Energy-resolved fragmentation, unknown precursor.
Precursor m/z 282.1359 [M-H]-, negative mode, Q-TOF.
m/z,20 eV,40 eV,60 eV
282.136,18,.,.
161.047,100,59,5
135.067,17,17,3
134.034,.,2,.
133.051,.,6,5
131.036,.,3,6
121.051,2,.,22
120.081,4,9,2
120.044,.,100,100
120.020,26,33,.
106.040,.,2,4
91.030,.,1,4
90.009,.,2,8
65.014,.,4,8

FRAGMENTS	161.047 C7H5N4O-, 135.067 C6H7N4-
FORMULA	C15H17N5O
SMILES	Cc1ccc(C)c(NC(=O)Cn2nc(C)c(C#N)c2N)c1
